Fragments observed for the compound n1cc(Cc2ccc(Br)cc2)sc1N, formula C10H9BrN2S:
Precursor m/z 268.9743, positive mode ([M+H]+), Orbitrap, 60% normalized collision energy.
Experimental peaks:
59.9902|2,89.0386|5,90.0464|19,130.0652|8,131.0730|4,147.0264|3,168.9648|100,190.0562|2,268.9751|4
